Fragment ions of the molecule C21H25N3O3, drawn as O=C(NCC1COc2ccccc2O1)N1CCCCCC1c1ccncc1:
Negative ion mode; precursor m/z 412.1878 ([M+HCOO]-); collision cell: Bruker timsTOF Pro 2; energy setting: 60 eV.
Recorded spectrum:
HIGH: [109.0301 [C6H5O2-]]
MID: [78.0340 [C5H4N-] 108.0224]
LOW: [96.0808 [C6H10N-]]
CCS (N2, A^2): 202.2
